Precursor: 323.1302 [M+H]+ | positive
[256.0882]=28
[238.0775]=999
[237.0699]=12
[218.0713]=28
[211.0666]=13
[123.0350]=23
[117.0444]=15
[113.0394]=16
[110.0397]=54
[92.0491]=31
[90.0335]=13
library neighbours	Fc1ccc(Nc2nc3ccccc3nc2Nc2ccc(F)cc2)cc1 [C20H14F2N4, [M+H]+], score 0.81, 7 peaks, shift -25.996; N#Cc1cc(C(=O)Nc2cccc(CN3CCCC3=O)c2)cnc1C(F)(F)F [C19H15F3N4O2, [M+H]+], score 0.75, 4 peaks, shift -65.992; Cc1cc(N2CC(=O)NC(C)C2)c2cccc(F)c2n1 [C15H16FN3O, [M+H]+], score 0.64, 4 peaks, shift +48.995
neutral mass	322.1230
formula	C18H15FN4O
smiles	c1ccc2nc(C(=O)NC3CC3)nc(Nc3ccc(F)cc3)c2c1
name	N-cyclopropyl-4-[(4-fluorophenyl)amino]quinazoline-2-carboxamide
instrument	Orbitrap ID-X
collision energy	60% (normalized)
